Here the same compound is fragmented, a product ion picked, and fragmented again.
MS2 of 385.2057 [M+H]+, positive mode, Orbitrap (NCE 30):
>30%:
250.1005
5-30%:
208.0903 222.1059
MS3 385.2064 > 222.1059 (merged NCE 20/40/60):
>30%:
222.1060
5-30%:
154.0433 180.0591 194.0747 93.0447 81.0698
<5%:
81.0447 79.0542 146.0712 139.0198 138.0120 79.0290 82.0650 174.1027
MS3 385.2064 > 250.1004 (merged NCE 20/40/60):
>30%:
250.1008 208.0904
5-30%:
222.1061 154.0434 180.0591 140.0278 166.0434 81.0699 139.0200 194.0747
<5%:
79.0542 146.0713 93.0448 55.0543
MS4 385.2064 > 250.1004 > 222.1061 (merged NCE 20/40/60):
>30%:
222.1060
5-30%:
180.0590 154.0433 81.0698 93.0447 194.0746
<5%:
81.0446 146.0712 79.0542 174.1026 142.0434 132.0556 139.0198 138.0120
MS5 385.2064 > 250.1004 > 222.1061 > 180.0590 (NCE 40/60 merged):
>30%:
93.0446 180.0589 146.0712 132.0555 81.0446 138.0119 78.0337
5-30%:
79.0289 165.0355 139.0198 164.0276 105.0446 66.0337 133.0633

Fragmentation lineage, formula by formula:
C21H29N4OS+ -(C10H13NO)-> C11H16N3S+
C21H29N4OS+ -(C9H13N)-> C12H16N3OS+ -(CO)-> C11H16N3S+ -(C3H6)-> C8H10N3S+
Give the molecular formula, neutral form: C21H28N4OS
Assigned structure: CCc1cccc(C)c1NC(=O)CSc1nccnc1N1CCCC(C)C1
